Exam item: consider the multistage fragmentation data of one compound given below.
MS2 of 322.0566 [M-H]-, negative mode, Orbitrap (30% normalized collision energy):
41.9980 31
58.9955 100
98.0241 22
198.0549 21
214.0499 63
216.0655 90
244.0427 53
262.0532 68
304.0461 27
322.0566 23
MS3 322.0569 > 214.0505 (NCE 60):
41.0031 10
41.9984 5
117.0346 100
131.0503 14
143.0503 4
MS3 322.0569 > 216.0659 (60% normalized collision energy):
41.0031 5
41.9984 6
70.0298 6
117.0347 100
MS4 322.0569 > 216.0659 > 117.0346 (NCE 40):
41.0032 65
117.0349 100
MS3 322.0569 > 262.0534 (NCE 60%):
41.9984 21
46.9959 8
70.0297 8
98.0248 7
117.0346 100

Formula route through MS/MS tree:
C15H16NO3S2- -(C3H8S2)-> C12H8NO3-
C15H16NO3S2- -(C3H6S2)-> C12H10NO3- -(C4H5NO2)-> C8H5O-
C15H16NO3S2- -(C2H4S)-> C13H12NO3S-
1. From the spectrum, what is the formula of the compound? C15H17NO3S2
2. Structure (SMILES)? O=C(NCC1(O)CSCCSC1)c1cc2ccccc2o1
